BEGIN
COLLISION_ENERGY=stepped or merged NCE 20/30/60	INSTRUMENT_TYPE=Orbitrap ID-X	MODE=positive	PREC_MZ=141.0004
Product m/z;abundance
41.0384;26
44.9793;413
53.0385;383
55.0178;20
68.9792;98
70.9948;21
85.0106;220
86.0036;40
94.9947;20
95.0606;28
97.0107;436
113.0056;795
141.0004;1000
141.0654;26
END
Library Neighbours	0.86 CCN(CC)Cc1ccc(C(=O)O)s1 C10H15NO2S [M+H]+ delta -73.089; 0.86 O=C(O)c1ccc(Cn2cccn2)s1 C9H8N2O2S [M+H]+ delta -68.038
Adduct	[M+H-H2O]+
Neutral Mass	158.0038
Formula	C6H6O3S
